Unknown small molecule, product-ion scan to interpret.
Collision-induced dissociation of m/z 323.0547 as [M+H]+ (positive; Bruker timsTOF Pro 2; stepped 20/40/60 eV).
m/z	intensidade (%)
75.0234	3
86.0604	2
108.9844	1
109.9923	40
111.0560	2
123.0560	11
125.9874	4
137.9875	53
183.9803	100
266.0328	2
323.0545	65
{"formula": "C13H11ClN4O4", "rdbe": "10", "smiles": "O=C(NCc1nnc(C2CC2)o1)c1cc(Cl)cc([N+](=O)[O-])c1"}
